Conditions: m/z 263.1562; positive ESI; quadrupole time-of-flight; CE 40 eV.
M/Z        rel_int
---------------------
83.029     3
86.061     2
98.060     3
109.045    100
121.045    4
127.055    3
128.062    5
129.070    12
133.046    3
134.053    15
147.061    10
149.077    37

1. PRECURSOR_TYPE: [M+H]+
2. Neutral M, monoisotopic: 262.1481
3. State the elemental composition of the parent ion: C15H20FN2O+
4. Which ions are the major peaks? 149.077 C10H10F+, 147.061 C10H8F+, 134.053 C9H7F+, 129.070 C10H9+, 109.045 C7H6F+
5. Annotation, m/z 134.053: C9H7F+
6. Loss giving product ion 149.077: C5H10N2O
7. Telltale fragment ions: 109.045 = fluorobenzyl
8. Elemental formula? C15H19FN2O
9. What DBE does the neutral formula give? 7
10. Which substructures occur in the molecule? amide; tertiary amine; benzene ring; pyrrolidine; aryl fluoride
11. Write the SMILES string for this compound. NC(=O)C1CCN(CC2CC2c2ccc(F)cc2)C1
12. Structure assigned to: 1-{[2-(4-fluorophenyl)cyclopropyl]methyl}pyrrolidine-3-carboxamide
